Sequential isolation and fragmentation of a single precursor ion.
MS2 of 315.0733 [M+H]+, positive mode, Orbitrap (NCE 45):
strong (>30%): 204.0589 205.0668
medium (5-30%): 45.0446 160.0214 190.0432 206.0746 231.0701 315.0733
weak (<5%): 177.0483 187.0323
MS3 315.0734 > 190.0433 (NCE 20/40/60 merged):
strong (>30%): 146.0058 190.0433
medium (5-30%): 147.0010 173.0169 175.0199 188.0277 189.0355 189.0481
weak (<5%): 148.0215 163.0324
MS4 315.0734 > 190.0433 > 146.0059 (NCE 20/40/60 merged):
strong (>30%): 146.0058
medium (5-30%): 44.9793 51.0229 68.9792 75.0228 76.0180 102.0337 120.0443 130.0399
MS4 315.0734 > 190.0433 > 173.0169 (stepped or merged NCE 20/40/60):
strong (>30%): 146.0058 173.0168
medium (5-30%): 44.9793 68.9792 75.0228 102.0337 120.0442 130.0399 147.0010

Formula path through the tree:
C15H15N4S2+ -(C6H7NS)-> C9H8N3S+ -(CH4N2)-> C8H4NS+
C15H15N4S2+ -(C6H7NS)-> C9H8N3S+ -(H3N)-> C9H5N2S+
FORMULA	C15H14N4S2
SMILES	C(=NNc1ncnc2sc3c(c12)CCCC3)c1cccs1
NAME	2-thiophenecarbaldehyde 5,6,7,8-tetrahydro[1]benzothieno[2,3-d]pyrimidin-4-ylhydrazone
